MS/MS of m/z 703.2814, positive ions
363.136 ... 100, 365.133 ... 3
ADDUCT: [2M+Na]+
NEUTRAL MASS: 340.1457
FORMULA: C16H24N2O4S
RDBE: 6
INSTRUMENT: Bruker timsTOF Pro 2
COLLISION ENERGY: 40 eV
CCS: 261.5
